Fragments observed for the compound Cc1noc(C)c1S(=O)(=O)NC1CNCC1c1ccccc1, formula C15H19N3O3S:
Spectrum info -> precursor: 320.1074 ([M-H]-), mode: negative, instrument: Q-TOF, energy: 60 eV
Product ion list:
63.962 ... 100 "O2S-", 64.970 ... 34 "HO2S-"
77.964 ... 7 "NO2S-", 79.958 ... 19 "O3S-"
79.982 ... 57 "H2NO2S-", 81.044 ... 3 "C4H5N2-"
91.055 ... 24 "C7H7-", 95.038 ... 5 "C5H5NO-"
96.047 ... 88 "C5H6NO-", 123.054 ... 8
133.064 ... 7, 145.004 ... 10
145.007 ... 12 "C4H5N2O2S-", 145.012 ... 9
157.079 ... 9, 160.004 ... 17
160.009 ... 6, 175.023 ... 7
187.018 ... 69 "C6H7N2O3S-"
Ion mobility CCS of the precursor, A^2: 170.0
